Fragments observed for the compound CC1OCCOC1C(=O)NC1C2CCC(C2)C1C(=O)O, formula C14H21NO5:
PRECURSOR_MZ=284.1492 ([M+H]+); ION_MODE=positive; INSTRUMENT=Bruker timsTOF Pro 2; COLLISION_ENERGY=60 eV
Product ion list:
77.0389|6% C6H5+
91.0543|12% C7H7+
92.0624|3% C7H8+
93.0341|100% C6H5O+
93.0705|19% C7H9+
101.0602|10% C5H9O2+
110.0953|3% C7H12N+
121.0651|24% C8H9O+
